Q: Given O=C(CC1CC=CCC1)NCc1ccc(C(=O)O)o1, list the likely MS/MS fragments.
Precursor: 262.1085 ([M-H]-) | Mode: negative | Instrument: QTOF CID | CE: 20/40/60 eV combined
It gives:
Strong, above 30% of base peak: 96.046 [C5H6NO-]
Medium, 5-30%: 138.092 [C8H12NO-] 218.119 [C13H16NO2-]
Weak, below 5%: 81.022 [C4H3NO-] 138.056 [C7H8NO2-]
